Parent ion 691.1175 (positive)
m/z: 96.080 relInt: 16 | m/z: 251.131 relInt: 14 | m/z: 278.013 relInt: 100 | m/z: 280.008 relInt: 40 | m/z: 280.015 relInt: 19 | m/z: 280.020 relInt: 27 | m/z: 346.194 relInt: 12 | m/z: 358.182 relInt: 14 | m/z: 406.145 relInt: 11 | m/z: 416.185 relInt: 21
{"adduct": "[2M+Na]+", "neutral_mass": "334.0640", "formula": "C17H16Cl2N2O", "precursor_ion": "C34H32Cl4N4NaO2+", "fragments": "278.013 C14H10Cl2NO+", "groups": "amide; aniline nitrogen; benzene ring; aryl chloride", "smiles": "N(Cc1ccccc1Cl)c1ccc(C(=O)NC2CC2)c(Cl)c1", "instrument": "Bruker timsTOF Pro 2", "collision_energy": "60 eV", "ccs": "256.1"}
